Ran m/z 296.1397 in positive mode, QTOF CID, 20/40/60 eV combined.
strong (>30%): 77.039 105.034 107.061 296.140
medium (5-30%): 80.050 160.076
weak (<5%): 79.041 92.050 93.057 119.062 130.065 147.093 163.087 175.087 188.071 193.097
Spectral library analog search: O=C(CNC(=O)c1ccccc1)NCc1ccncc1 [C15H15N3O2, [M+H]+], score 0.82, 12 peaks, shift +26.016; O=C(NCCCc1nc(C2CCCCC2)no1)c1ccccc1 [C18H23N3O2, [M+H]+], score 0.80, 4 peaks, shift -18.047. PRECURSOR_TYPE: [M+H]+. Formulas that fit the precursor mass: C17H17N3O2 (+1.2 ppm), C9H21N5O4S (+3.4 ppm), C15H22NO3P (-4.4 ppm), C16H22ClNO2 (-5.0 ppm); 23 CHNOPSFCl formulas within 10 ppm. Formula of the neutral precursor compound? C17H17N3O2. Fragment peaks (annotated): 160.076 C10H10NO+, 107.061 C6H7N2+, 105.034 C7H5O+, 80.050 C5H6N+, 77.039 C6H5+. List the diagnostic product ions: 105.034 = benzoyl, 77.039 = phenyl. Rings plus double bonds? 11. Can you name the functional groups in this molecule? amide, benzene ring, pyridine. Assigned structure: O=C(NCc1ccncc1)C1CCN1C(=O)c1ccccc1.
